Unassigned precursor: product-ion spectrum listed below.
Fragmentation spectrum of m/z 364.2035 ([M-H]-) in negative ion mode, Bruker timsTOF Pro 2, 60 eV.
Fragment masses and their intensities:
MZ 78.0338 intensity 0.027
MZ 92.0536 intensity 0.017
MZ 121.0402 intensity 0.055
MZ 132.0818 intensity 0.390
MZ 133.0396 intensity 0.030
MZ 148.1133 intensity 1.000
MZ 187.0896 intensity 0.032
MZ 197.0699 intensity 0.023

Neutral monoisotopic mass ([M-H]-): 364.2035 + 1.0073 = 365.2108 Da
10 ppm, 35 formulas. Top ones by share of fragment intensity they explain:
C15H27N9S -0.6 ppm, 100%
C22H27N3O2 +1.2 ppm, 99%
C15H24FN9O +5.5 ppm, 99%
Fragments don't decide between C22H27N3O2 and C15H27N9S here. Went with C22H27N3O2 (+1.2 ppm, RDBE 11).
Annotated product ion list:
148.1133 C10H14N-, loss of C12H12N2O2
132.0818 C9H10N-, loss of C13H16N2O2
121.0402 C6H5N2O-, loss of C16H21NO
Parts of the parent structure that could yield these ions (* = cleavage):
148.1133 *Nc1ccc(C(C)(C)C)cc1
121.0402 *N(*)C(=O)c1ccccn1
Final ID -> C1CN(C(=O)c2ccccn2)CCC1C(=O)Nc1ccc(C(C)(C)C)cc1 | C22H27N3O2
